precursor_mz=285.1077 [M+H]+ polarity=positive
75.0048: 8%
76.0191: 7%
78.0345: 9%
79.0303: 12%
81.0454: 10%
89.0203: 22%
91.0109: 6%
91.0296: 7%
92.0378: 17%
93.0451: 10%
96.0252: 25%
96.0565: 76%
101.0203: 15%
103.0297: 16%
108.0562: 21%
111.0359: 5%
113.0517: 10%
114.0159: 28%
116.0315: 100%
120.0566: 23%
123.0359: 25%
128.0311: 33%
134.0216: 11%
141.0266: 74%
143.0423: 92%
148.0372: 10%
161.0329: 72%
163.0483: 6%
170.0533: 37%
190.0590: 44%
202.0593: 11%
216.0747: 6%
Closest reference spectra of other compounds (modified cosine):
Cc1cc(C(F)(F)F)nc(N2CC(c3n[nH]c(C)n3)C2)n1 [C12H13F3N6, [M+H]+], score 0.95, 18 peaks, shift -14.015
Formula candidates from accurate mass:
C14H21O2PS (+1.5 ppm), C13H14F6 (+1.6 ppm), C11H11F3N6 (+2.4 ppm), C12H22ClFO2S (-3.1 ppm); 32 CHNOPSFCl formulas within 10 ppm
State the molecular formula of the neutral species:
C11H11F3N6
Structural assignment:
Cc1cc(C(F)(F)F)nc(N2CC(c3nc[nH]n3)C2)n1
Instrument:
Bruker timsTOF Pro 2
Energy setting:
60 eV
CCS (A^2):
162.1
